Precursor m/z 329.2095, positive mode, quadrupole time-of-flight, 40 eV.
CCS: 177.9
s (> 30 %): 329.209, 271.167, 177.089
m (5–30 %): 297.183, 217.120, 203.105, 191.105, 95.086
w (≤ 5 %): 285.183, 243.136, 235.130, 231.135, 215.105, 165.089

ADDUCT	[M+H]+
NEUTRAL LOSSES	CH4O (methanol) to 297.183
FORMULA	C17H24N6O
SMILES	c1cc(-c2nnc(N3CC4CC=CCC4C3)n2CCOC)n(C)n1
